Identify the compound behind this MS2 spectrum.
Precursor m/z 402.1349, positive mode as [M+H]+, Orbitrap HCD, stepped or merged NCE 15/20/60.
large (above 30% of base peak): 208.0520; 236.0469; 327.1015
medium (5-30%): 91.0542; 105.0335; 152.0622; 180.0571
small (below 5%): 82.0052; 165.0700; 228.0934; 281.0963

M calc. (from [M+H]+): 402.1349 - 1.0073 = 401.1276 Da
Of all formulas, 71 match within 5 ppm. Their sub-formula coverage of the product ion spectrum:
C16H21ClFN5O4 +2.5 ppm, 99%
C15H21FN5O5P +3.0 ppm, 100%
C24H19NO5 +3.2 ppm, 100%
Rather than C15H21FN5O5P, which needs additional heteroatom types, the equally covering C24H19NO5 is selected (+3.2 ppm, RDBE 16).
Given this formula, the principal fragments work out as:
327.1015 C22H15O3+, loss of glycine (C2H5NO2)
236.0469 C15H8O3+, loss of C9H12NO2
208.0520 C14H8O2+, loss of C10H12NO3
180.0571 C13H8O+, loss of C11H12NO4
105.0335 C7H5O+, loss of C17H15NO4
91.0542 C7H7+, loss of C17H13NO5; benzyl/tropylium
The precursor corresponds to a C24H19NO5 species with structure O=C(O)CNC(=O)c1c(-c2ccccc2)oc2ccc(OCc3ccccc3)cc12.
